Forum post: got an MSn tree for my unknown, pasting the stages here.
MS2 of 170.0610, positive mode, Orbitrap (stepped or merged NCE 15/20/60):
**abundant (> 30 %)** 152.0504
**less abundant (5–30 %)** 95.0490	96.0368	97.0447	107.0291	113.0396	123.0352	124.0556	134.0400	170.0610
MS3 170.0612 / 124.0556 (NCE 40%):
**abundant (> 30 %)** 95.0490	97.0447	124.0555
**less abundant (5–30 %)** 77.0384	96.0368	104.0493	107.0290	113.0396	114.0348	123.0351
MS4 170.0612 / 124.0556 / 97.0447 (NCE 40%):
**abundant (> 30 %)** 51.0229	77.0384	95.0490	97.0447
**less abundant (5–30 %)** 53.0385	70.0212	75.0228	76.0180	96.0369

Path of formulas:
C8H9FNO2+, minus CH2O2 gives C7H7FN+, minus CHN gives C6H6F+
1. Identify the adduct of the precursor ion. [M+H]+
2. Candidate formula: C8H8FNO2
3. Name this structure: 5-fluoro-2-(methylamino)benzoic acid
4. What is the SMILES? CNc1ccc(F)cc1C(=O)O
